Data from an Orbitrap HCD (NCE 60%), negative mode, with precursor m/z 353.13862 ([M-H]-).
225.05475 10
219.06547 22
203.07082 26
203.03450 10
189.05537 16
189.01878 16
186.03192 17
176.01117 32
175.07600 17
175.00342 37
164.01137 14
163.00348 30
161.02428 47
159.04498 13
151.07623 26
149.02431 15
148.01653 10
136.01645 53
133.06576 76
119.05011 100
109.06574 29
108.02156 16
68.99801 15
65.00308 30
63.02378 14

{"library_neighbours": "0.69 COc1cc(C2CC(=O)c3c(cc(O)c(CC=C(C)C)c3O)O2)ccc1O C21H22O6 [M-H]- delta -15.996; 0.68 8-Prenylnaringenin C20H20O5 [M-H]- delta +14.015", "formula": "C21H22O5", "fragments": "136.01645 C7H4O3-; 133.06576 C9H9O-; 119.05011 C8H7O-", "smiles": "COc1ccc(C2CC(=O)c3c(cc(O)c(CC=C(C)C)c3O)O2)cc1"}
